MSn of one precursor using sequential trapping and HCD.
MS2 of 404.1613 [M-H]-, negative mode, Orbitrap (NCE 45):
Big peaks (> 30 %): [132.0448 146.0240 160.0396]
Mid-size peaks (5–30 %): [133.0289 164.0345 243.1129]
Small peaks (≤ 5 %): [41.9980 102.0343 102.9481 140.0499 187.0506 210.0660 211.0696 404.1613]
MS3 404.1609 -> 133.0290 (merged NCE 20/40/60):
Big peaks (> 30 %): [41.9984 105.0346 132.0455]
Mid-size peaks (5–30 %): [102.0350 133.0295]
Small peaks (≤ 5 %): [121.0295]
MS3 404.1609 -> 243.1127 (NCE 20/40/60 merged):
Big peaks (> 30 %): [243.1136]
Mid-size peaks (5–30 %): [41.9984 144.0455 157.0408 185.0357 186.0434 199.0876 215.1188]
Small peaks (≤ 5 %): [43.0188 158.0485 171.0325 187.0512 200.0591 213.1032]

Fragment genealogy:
C23H22N3O4- -(C15H17N3O2)-> C8H5O2-
C23H22N3O4- -(C9H7NO2)-> C14H15N2O2-
Which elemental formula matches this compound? C23H23N3O4
Resolved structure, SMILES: c12ccccc1C(=O)N(CC(=O)Nc1ccc3c(c1)CCC(=O)N3CC(C)C)C2=O
